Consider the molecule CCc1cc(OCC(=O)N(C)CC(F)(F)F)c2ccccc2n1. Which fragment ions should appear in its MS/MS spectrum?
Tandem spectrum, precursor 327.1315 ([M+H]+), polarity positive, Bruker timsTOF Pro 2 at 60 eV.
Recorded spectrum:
76.056	44.4 (C3H7FN+);
92.031	28.5 (C3H4F2N+);
94.047	19.0 (C3H6F2N+);
104.051	15.9 (C4H7FNO+);
112.037	21.1 (C3H5F3N+);
126.053	100.0 (C4H7F3N+);
130.066	11.9;
154.048	18.8 (C5H7F3NO+)
CCS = 170.2
